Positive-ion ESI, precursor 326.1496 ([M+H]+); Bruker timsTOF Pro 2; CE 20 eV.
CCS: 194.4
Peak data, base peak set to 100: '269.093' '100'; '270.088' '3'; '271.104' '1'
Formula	C18H19N3O3
Groups	amide, benzene ring
Smiles	O=C(NC1CC1)c1ccccc1NC(=O)c1noc2c1CCCC2
